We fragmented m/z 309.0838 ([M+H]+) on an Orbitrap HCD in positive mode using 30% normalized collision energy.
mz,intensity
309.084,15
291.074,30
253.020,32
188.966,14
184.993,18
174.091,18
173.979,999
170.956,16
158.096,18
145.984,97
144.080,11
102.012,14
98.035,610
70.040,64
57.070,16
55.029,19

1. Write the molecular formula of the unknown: C13H16N4OS2
2. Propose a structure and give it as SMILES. CCc1cccc(C)c1NC(=O)CSc1nnc(N)s1
